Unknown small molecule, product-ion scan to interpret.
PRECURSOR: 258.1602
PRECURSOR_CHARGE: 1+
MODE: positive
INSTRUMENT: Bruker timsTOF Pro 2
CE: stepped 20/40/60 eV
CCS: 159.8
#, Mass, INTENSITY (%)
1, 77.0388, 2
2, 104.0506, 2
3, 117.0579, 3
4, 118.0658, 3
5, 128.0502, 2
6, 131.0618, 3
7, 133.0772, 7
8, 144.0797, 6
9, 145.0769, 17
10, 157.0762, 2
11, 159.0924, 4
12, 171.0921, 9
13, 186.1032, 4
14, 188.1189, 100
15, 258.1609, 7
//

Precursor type [M+H]+; M(neutral) = 258.1602 - 1.0073 = 257.1529 Da.
formula_candidates=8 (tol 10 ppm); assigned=C15H19N3O; error=+0.4 ppm; rdbe=8
Subformula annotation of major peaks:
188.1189 C11H14N3+, loss of C4H6O
186.1032 C11H12N3+, loss of C4H8O
171.0921 C11H11N2+, loss of C4H9NO
159.0924 C10H11N2+, loss of C5H9NO
145.0769 C9H9N2+, loss of C6H11NO
144.0797 C10H10N+, loss of C5H10N2O
133.0772 C8H9N2+, loss of C7H11NO
131.0618 C8H7N2+, loss of C7H13NO
Record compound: 2-[4-(2-methylpropanoyl)piperazin-1-yl]benzonitrile [C15H19N3O] CC(C)C(=O)N1CCN(c2ccccc2C#N)CC1
